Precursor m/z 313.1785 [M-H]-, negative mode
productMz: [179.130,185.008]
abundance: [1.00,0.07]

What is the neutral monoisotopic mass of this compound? 314.1855
Formula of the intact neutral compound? C16H22N6O
Tentative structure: CCN1CCN(C(=O)Nc2cnccc2C)CC1c1ncc[nH]1
Which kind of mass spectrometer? Bruker timsTOF Pro 2
Energy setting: 40 eV
CCS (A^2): 186.2
